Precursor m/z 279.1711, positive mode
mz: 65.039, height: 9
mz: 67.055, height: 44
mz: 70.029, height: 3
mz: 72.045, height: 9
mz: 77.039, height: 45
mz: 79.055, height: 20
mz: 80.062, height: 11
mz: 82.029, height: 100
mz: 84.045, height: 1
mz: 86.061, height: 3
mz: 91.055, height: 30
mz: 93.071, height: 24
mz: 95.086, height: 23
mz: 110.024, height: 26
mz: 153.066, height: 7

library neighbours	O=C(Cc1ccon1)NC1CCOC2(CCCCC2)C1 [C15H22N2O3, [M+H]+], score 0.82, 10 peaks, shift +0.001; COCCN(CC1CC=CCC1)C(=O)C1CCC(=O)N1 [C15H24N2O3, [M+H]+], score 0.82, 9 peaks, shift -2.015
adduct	[M+H]+
formula	C15H22N2O3
rdbe	6
smiles	COCCN(CC1CC=CCC1)C(=O)c1cc(C)no1
name	N-[(cyclohex-3-en-1-yl)methyl]-N-(2-methoxyethyl)-3-methyl-1,2-oxazole-5-carboxamide
instrument	Bruker timsTOF Pro 2
collision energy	60 eV
ccs	166.0
